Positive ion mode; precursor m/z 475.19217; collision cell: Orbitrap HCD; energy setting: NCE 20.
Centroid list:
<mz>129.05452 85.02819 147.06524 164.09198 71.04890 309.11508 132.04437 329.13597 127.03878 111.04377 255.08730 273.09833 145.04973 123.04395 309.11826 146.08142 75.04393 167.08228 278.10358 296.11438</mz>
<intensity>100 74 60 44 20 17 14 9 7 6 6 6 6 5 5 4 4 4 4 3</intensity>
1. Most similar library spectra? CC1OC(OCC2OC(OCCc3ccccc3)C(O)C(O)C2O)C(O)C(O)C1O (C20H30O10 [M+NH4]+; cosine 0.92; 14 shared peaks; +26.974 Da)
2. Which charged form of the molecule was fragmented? [M+NH4]+
3. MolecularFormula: C20H27NO11
4. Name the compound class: Organooxygen compounds / Carbohydrates and carbohydrate conjugates
5. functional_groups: phenol, alcohol, nitrile, glycoside, benzene ring
6. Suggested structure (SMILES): CC1OC(OC2C(OC(C#N)c3ccc(O)cc3)OC(CO)C(O)C2O)C(O)C(O)C1O
